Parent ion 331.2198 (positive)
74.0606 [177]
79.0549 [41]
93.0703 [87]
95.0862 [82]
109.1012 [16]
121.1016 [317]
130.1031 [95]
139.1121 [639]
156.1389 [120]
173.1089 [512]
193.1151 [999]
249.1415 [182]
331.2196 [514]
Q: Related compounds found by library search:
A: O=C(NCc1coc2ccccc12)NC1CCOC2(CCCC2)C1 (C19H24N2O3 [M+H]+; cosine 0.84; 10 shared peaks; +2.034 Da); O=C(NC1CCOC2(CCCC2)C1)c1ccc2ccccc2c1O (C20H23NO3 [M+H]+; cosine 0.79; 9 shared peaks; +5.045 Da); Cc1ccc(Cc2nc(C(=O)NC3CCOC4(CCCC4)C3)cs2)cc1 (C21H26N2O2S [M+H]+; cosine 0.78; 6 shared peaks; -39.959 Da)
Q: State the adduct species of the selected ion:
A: [M+H]+
Q: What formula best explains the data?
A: C17H28F2N2O2
Q: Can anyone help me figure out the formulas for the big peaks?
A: 193.1151 C8H15F2N2O+; 173.1089 C8H14FN2O+; 139.1121 C9H15O+
Q: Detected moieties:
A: urea
Q: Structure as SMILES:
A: O=C(NCC1CCC(F)(F)CC1)NC1CCOC2(CCCC2)C1
Q: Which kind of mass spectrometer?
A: Bruker timsTOF Pro 2
Q: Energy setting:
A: 20 eV
Q: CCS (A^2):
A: 183.1
